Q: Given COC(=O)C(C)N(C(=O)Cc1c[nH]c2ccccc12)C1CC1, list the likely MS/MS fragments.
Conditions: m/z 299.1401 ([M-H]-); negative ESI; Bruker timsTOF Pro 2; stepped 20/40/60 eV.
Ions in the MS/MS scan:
[
267.1144(100),
299.1405(37),
239.0821(13),
156.0458(10),
226.0749(8),
211.0505(7),
184.0759(5),
196.0760(4),
128.0502(3),
239.1185(3),
116.0513(3),
156.0810(2)
]
